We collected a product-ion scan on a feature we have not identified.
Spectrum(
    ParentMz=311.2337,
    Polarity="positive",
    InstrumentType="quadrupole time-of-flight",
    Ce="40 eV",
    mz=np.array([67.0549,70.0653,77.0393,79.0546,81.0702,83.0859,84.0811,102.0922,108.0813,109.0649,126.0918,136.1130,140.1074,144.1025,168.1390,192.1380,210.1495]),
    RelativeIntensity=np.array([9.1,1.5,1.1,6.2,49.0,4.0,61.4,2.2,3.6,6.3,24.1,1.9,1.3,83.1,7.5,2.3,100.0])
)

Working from [M+H]+: M = 311.2337 - 1.0073 = 310.2264 Da.
Neutral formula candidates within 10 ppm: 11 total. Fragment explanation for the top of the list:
C17H30N2O3 +2.5 ppm, 99%
C11H31N6O2P +5.8 ppm, 70%
C10H27FN8O2 +7.5 ppm, 70%
Since C17H30N2O3 explains more fragment intensity than any rival, it was chosen (+2.5 ppm, RDBE 4).
Fragment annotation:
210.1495 C12H20NO2+, loss of C5H11NO
144.1025 C7H14NO2+, loss of C10H17NO
126.0918 C7H12NO+, loss of C10H19NO2
84.0811 C5H10N+, loss of C12H21NO3
81.0702 C6H9+, loss of C11H22N2O3
Assigned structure COC1CCN(C2CCCC2NC(=O)C2CCC(O)CC2)C1; molecular formula C17H30N2O3.
